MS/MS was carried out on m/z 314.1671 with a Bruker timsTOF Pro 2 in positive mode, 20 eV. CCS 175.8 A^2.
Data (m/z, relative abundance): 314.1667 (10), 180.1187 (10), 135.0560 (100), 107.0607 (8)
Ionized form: [M+H]+. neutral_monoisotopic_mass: 313.1590. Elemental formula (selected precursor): C18H21FN3O+. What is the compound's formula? C18H20FN3O. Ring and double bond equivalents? 10. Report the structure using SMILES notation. O=C(CCc1ccncn1)N1CCCCC1c1ccc(F)cc1.
